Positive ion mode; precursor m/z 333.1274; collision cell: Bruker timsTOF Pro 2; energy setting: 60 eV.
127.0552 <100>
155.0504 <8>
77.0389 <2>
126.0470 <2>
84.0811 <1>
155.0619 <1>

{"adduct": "[M+H]+", "formula": "C17H20N2O3S", "fragments": "155.0504 C11H7O+, 127.0552 C10H7+", "smiles": "CS(=O)(=O)N1CCC(NC(=O)c2ccc3ccccc3c2)CC1"}
